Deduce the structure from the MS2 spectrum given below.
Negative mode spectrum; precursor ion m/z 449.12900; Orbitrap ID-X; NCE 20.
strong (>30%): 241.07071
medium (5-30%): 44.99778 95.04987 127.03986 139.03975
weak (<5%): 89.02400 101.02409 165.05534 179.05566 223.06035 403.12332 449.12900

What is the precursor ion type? [M+HCOO]-
Top-ranked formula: C17H24O11
Structure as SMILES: COC(=O)C1=COC(OC2OC(CO)C(O)C(O)C2O)C2C(C)CC(=O)C12O
Can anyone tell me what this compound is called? Hastatoside
